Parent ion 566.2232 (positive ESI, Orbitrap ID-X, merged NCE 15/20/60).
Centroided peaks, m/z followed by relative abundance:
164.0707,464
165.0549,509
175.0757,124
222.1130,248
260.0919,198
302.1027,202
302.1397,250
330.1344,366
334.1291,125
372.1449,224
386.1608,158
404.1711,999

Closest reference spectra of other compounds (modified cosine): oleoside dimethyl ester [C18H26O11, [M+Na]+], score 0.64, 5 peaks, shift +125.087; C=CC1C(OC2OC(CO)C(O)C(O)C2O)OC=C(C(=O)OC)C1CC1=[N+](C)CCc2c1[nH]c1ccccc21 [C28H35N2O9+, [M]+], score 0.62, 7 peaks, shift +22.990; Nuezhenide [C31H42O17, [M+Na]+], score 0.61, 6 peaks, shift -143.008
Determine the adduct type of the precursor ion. [M+H]+
Anyone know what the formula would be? C27H35NO12
Assigned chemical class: Prenol lipids / Terpene glycosides
Biosynthetic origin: Alkaloids > Tyrosine alkaloids > Terpenoid tetrahydroisoquinoline alkaloids
What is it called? Ipecoside
Propose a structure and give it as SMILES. C=CC1C(OC2OC(CO)C(O)C(O)C2O)OC=C(C(=O)OC)C1CC1c2cc(O)c(O)cc2CCN1C(C)=O
Reported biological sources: Carapichea ipecacuanha, Psychotria borucana
